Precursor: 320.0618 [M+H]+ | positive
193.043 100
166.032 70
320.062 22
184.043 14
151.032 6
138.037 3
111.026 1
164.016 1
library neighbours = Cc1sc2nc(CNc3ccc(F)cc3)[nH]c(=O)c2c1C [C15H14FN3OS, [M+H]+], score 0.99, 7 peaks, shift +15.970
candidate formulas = C15H14ClN3OS (-0.3 ppm), C11H15FN3O3PS (-3.3 ppm), C12H15ClFN3O2S (-3.9 ppm); 32 CHNOPSFCl formulas within 5 ppm
formula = C15H14ClN3OS
fragments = 193.043 C9H9N2OS+, 151.032 C7H7N2S+
smiles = Cc1sc2nc(CNc3ccccc3Cl)[nH]c(=O)c2c1C
instrument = Orbitrap ID-X
collision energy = stepped or merged NCE 20/30/60
